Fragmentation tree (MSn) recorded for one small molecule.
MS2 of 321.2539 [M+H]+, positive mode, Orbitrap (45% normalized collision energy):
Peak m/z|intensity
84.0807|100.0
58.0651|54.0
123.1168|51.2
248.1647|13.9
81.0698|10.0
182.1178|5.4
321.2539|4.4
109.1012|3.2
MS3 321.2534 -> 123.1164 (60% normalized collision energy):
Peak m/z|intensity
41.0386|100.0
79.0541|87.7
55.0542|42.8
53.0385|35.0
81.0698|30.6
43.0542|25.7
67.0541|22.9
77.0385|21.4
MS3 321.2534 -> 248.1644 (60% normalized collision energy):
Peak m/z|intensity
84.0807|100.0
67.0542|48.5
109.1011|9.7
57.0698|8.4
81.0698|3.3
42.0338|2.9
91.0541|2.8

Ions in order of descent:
C19H33N2O2+ -(C10H18N2O2)-> C9H15+
C19H33N2O2+ -(C4H11N)-> C15H22NO2+
1. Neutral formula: C19H32N2O2
2. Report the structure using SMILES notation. CC1(C)CC(NC(=O)C2CC3CCCC(C2)C3=O)CC(C)(C)N1
